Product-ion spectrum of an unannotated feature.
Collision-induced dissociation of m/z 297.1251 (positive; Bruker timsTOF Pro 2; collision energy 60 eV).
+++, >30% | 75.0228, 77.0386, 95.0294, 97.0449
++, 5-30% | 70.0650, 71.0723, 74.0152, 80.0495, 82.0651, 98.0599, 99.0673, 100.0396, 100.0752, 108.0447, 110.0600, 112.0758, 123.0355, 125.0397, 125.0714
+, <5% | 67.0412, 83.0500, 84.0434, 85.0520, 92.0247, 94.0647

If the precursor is [M+H]+, then M = 297.1251 - 1.0073 = 296.1178 Da.
32 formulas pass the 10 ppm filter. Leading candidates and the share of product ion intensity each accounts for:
C14H17FN2O4 +2.0 ppm, 100%
C15H13FN6 -2.5 ppm, 95%
C10H16N8OS +3.5 ppm, 100%
C14H20N2O3S -5.5 ppm, 95%
C12H14F2N6O -6.4 ppm, 100%
Both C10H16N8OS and C14H17FN2O4 rationalize the MS/MS pattern to the same extent, and the correct formula is C14H17FN2O4 (+2.0 ppm, RDBE 7).
Annotated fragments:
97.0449 C6H6F+, loss of C8H12N2O4
95.0294 C6H4F+, loss of C8H14N2O4
80.0495 C5H6N+, loss of C9H12FNO4
77.0386 C6H5+, loss of C8H13FN2O4; phenyl
75.0228 C6H3+, loss of C8H15FN2O4
Answer: C14H17FN2O4, NC(=O)C1(O)CCN(C(=O)COc2ccccc2F)CC1
